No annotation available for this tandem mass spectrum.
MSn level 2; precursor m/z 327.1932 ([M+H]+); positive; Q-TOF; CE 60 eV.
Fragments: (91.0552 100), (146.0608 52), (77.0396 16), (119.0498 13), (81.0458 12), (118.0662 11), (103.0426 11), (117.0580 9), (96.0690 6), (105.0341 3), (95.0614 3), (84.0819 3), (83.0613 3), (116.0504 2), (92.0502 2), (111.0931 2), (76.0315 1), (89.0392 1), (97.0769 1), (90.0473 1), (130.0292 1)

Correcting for [M+H]+, the parent compound comes out at 327.1932 - 1.0073 = 326.1859 Da.
A 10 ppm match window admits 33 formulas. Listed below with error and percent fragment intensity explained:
C17H22N6O +1.3 ppm, 100%
C14H23FN6O2 -2.2 ppm, 100%
C15H27N4O2P -3.8 ppm, 100%
C14H26N6OS -9.1 ppm, 100%
Tied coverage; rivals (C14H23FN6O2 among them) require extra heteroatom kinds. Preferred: C17H22N6O, +1.3 ppm, RDBE 10.
Assign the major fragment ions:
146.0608 C9H8NO+, loss of C8H15N5
119.0498 C8H7O+, loss of C9H16N6
118.0662 C8H8N+, loss of C9H15N5O
117.0580 C8H7N+, loss of C9H16N5O
103.0426 C7H5N+, loss of C10H18N5O
96.0690 C5H8N2+, loss of C12H15N4O
91.0552 C7H7+, loss of C10H16N6O; benzyl/tropylium
81.0458 C4H5N2+, loss of C13H18N4O
77.0396 C6H5+, loss of C11H18N6O; phenyl
So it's COc1ccc(CN2CC(N(C)C)C(n3ccnn3)C2)cc1C#N, which fits C17H22N6O.
